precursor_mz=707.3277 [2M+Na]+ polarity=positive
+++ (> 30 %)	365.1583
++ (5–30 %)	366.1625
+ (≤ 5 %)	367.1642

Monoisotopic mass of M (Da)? 342.1692. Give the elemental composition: C18H22N4O3. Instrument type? Bruker timsTOF Pro 2. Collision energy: 20/40/60 eV combined. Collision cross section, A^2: 263.9.
